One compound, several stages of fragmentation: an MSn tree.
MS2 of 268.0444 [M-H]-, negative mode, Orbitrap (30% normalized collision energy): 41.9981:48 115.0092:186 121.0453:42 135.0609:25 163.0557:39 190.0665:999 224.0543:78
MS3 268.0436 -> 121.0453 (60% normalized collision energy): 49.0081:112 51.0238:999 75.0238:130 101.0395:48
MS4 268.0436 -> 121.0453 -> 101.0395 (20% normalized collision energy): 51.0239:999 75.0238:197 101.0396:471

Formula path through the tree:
C12H11FNO3S- -(C4H5NO3S)-> C8H6F- -(FH)-> C8H5-
Deduce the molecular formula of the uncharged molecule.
C12H12FNO3S
Annotation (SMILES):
O=C(O)C1CSC(Cc2ccc(F)cc2)C(=O)N1
